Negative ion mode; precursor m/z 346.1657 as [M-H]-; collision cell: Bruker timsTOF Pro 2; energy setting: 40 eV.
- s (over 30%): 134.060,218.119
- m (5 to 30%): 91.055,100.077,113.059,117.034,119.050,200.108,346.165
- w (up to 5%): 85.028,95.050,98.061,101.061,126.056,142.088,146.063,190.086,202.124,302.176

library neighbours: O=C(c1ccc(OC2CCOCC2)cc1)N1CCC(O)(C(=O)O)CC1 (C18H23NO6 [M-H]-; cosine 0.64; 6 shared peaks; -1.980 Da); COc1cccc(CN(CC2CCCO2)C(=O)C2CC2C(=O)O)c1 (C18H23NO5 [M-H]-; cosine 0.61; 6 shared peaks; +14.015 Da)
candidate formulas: C19H25NO5 (-0.9 ppm), C14H26ClN5O3 (+1.6 ppm), C23H25NS (+6.4 ppm), C11H25F3N5O2P (+9.2 ppm); 41 CHNOPSFCl formulas within 10 ppm
formula: C19H25NO5
precursor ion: C19H24NO5-
groups: carboxylic acid, amide, benzene ring, piperidine
name: 3-(2-oxo-2-{4-[(oxolan-2-yl)methoxy]piperidin-1-yl}ethyl)benzoic acid
smiles: O=C(O)c1cccc(CC(=O)N2CCC(OCC3CCCO3)CC2)c1
